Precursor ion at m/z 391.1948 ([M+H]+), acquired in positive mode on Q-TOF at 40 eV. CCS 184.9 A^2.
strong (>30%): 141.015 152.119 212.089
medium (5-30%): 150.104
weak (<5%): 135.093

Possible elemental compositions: C14H32ClFN4O3S (+1.9 ppm), C20H24F2N4O2 (+2.0 ppm), C14H26N6O7 (+3.1 ppm), C16H20F2N10 (+8.9 ppm); 92 CHNOPSFCl formulas within 10 ppm
What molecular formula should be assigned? C20H24F2N4O2
For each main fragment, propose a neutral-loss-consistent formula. 212.089 C11H12F2NO+, 141.015 C7H3F2O+
Q: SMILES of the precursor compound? CC(C)C(NC(=O)c1c(F)cccc1F)C(=O)N1CCC(c2ccn[nH]2)CC1
